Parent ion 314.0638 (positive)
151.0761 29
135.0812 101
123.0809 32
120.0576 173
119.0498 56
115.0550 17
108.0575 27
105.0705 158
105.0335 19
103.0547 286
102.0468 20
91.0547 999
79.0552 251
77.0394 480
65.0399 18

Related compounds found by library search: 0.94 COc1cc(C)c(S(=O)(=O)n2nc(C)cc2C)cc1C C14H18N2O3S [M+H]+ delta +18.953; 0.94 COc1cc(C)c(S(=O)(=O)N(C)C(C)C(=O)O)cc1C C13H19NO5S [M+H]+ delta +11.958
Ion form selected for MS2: [M+H]+
Monoisotopic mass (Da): 313.0555
Deduce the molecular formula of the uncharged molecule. C12H15N3O3S2
Structure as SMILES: COc1cc(C)c(S(=O)(=O)Nc2nnc(C)s2)cc1C
Instrument: Bruker timsTOF Pro 2
Collision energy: 60 eV
Collision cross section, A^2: 170.8
